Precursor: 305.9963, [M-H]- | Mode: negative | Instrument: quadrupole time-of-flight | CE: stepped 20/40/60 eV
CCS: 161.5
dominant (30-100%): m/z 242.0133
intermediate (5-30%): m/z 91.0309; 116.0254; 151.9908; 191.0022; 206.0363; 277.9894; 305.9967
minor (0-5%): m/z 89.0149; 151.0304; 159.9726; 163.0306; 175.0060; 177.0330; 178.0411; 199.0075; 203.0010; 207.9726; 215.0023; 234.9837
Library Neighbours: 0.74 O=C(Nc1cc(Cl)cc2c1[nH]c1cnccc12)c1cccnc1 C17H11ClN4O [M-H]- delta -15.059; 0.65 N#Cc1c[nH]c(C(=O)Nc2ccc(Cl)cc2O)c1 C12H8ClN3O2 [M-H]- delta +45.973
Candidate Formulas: C12H7Cl2N5O (+2.6 ppm), C10H3ClFN7O2 (+4.9 ppm), C7H7ClFN7O2S (-6.1 ppm); 67 CHNOPSFCl formulas within 10 ppm
Formula: C12H7Cl2N5O
Smiles: O=C(Nc1cccc(Cl)c1Cl)c1ccc2nnnn2c1
